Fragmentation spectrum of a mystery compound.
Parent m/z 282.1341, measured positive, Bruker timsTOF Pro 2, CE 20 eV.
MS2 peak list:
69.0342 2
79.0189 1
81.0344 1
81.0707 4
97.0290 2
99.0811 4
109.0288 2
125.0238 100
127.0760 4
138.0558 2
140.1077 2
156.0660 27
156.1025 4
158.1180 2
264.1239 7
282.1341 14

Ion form [M+H]+; neutral M computed as 282.1341 - 1.0073 = 281.1268.
Note: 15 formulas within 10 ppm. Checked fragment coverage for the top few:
C14H19NO5 +1.8 ppm, 95%
C12H21F2NO2S +2.6 ppm, 93%
C8H20N5O4P +5.5 ppm, 30%
Given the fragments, C14H19NO5 is the most plausible formula (+1.8 ppm; RDBE 6).
Assigned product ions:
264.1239 C14H18NO4+, loss of water (H2O)
156.1025 C8H14NO2+, loss of C6H6O3
156.0660 C7H10NO3+, loss of C7H10O2
125.0238 C6H5O3+, loss of C8H15NO2
99.0811 C6H11O+, loss of C8H9NO4
Everything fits CCC1OCCC1C(=O)N(C)Cc1ccc(C(=O)O)o1, a C14H19NO5 molecule.
